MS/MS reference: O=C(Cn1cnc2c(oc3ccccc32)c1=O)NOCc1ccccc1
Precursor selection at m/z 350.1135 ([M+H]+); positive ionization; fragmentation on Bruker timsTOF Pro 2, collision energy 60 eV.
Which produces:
104.0499:16 117.0578:8 132.0448:23 144.0444:8 145.0526:39 160.0397:65 171.0559:100 172.0400:14 173.0473:14 187.0511:18 200.0585:47 227.0451:10
CCS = 183.6
